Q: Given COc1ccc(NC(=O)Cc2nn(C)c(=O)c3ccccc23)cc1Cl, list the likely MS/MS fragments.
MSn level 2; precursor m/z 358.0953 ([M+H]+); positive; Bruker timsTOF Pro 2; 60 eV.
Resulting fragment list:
over 30% | 146.061 145.052 155.061 116.050
5 to 30% | 103.055 91.054 128.050 117.057
